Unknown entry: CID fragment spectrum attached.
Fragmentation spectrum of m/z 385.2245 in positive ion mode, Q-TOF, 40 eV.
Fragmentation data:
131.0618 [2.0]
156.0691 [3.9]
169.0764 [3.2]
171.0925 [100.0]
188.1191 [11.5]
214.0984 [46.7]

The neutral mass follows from [M+H]+ as 385.2245 - 1.0073 = 384.2172 Da.
Of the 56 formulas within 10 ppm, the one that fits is C21H28N4O3 (+2.8 ppm, RDBE 10).
The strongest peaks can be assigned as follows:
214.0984 C12H12N3O+, loss of C9H17NO2
188.1191 C11H14N3+, loss of C10H15NO3
171.0925 C11H11N2+, loss of C10H18N2O3
169.0764 C11H9N2+, loss of C10H20N2O3
156.0691 C10H8N2+, loss of C11H21N2O3
Fragment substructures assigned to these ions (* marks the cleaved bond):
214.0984 *C(=O)NCc1nc2ccccc2n1C1CC1
188.1191 *NCc1nc2ccccc2n1C1CC1
171.0925 *Cc1nc2ccccc2n1C1CC1
169.0764 *Cc1nc2ccccc2n1C1CC1
Assigned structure CC(NC(=O)NCc1nc2ccccc2n1C1CC1)C1CC(C(=O)O)C1(C)C; molecular formula C21H28N4O3.
